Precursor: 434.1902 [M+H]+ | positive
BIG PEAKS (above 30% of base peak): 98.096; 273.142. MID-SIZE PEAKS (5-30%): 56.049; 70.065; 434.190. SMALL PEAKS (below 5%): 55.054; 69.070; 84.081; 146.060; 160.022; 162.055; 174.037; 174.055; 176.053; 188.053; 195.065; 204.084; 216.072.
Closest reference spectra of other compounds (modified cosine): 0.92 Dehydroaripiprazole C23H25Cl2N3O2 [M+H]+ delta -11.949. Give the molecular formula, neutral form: C25H27N3O2S. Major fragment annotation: 273.142 C16H21N2S+, 98.096 C6H12N+, 84.081 C5H10N+, 70.065 C4H8N+, 56.049 C3H6N+. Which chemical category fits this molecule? Organoheterocyclic compounds > Diazinanes > Piperazines. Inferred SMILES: O=c1ccc2ccc(OCCCCN3CCN(c4cccc5sccc45)CC3)cc2[nH]1. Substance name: Brexpiprazole. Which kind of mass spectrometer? Orbitrap ID-X. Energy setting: stepped or merged NCE 20/30/60.
